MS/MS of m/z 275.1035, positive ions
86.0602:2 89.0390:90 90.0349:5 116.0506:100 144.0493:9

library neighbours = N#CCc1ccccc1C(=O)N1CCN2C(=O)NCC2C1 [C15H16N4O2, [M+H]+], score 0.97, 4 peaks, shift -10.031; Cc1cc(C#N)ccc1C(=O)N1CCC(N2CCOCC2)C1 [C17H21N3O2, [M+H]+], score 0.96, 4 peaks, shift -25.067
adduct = [M+H]+
formula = C14H14N2O4
name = 4-[3-(cyanomethyl)benzoyl]morpholine-3-carboxylic acid
smiles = N#CCc1cccc(C(=O)N2CCOCC2C(=O)O)c1
instrument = Bruker timsTOF Pro 2
collision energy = 60 eV
ccs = 161.3
